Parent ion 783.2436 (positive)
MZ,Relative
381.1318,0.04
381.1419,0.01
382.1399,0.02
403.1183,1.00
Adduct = [2M+Na]+
Formula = C20H17FN4O3
Precursor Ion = C40H34F2N8NaO6+
Rdbe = 14
Instrument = Bruker timsTOF Pro 2
Collision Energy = 40 eV
Ccs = 260.6
